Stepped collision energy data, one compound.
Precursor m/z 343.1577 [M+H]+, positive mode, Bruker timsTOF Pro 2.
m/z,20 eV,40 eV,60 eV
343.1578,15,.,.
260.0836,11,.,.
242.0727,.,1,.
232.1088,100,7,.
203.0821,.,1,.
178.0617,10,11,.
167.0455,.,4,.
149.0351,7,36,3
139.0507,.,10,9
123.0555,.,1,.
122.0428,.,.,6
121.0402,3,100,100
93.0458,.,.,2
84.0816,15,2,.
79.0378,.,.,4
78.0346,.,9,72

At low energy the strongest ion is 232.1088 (C12H14N3O2+), but at high energy 121.0402 (C6H5N2O+) outgrows it.
1. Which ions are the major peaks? 232.1088 C12H14N3O2+; 178.0617 C8H8N3O2+; 149.0351 C7H5N2O2+; 121.0402 C6H5N2O+; 84.0816 C5H10N+
2. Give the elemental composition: C18H19FN4O2
3. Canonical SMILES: NC(=O)c1ccc(C(=O)N2CCC(Nc3ccccc3F)CC2)nc1
